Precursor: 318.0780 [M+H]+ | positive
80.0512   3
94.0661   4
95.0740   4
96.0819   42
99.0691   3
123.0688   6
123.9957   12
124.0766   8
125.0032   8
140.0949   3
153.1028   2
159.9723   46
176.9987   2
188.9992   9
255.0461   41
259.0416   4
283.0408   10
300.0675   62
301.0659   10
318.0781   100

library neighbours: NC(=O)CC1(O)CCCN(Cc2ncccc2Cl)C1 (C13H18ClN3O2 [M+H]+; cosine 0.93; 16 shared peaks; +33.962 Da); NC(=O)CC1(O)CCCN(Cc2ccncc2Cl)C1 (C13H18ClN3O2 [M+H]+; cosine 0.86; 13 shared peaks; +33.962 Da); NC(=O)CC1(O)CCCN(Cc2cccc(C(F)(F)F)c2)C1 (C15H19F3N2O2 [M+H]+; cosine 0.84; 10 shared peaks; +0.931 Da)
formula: C13H17Cl2N3O2
fragments: 300.0675 C13H16Cl2N3O+, 283.0408 C13H13Cl2N2O+, 255.0461 C12H13Cl2N2+, 188.9992 C7H7Cl2N2+, 159.9723 C6H4Cl2N+, 124.0766 C7H10NO+, 123.9957 C6H3ClN+, 96.0819 C6H10N+
neutral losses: H2O (water) to 300.0675
rdbe: 6
groups: amide; alcohol; tertiary amine; pyridine; piperidine; aryl chloride
smiles: NC(=O)CC1(O)CCCN(Cc2ncc(Cl)cc2Cl)C1
instrument: Bruker timsTOF Pro 2
collision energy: 20/40/60 eV combined
ccs: 169.4
